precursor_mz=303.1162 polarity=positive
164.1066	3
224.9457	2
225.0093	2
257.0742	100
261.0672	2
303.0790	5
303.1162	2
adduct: [M+H]+
formula: C16H18N2O2S
instrument: Orbitrap ID-X
collision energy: 20% (normalized)
